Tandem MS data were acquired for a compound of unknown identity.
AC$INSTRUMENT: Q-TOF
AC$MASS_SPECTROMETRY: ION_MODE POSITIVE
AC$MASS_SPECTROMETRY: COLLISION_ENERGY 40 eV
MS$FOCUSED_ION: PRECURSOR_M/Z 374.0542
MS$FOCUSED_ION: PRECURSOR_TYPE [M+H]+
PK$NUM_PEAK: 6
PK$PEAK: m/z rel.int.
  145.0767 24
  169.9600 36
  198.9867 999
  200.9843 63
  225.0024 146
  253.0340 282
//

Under [M+H]+, neutral M equals 374.0542 - 1.0073 = 373.0469 Da.
Elemental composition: C14H20BrN3O2S, +2.6 ppm, RDBE 6.
Assigned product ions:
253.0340 C11H14BrN2+, loss of C3H7NO2S
225.0024 C9H10BrN2+, loss of C5H11NO2S
198.9867 C7H8BrN2+, loss of C7H13NO2S
169.9600 C6H5BrN+, loss of C8H16N2O2S
On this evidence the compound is 2-[1-(5-bromo-6-methylpyridin-2-yl)piperidin-4-yl]-1lambda6,2-thiazolidine-1,1-dione (C14H20BrN3O2S), SMILES Cc1nc(N2CCC(N3CCCS3(=O)=O)CC2)ccc1Br.
